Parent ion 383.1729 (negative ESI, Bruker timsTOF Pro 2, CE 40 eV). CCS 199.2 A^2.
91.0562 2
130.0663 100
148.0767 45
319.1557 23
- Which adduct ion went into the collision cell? [M+HCOO]-
- Molecular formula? C19H22N4O2
- Elemental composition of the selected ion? C20H23N4O4-
- Note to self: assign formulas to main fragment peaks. 319.1557 C19H19N4O-, 148.0767 C9H10NO-, 130.0663 C9H8N-
- Chemical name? 3-[(1R,2S)-2-hydroxy-2,3-dihydro-1H-inden-1-yl]-1-[1-(pyridin-2-yl)pyrrolidin-3-yl]urea
- Structure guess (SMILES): c1(N2CCC(NC(=O)NC3c4ccccc4CC3O)C2)ccccn1
